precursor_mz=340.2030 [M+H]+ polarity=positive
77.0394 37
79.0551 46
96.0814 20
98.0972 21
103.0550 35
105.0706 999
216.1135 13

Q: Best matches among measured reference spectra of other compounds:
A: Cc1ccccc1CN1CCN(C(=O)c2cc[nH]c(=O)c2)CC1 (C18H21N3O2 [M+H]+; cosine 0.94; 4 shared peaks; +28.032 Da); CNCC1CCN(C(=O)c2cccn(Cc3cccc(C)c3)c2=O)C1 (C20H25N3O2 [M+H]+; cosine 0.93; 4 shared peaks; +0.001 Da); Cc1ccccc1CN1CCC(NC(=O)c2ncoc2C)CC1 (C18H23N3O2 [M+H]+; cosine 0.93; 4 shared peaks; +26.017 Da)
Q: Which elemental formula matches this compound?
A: C20H25N3O2
Q: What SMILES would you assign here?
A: Cc1ccc(CN2CCC(CNC(=O)c3cccc(=O)[nH]3)CC2)cc1
Q: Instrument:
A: Bruker timsTOF Pro 2
Q: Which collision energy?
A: 40 eV
Q: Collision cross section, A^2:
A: 185.9
